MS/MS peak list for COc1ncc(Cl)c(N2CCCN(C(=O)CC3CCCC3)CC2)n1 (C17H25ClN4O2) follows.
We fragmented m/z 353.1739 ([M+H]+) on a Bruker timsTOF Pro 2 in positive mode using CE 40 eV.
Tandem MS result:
>30%: 186.0439 / 200.0593 / 243.1017. 5-30%: 83.0860 / 172.0279 / 194.1549 / 215.0705. <5%: 84.0809 / 99.0922 / 145.0167 / 158.0124 / 160.0281 / 198.0435 / 353.1744.
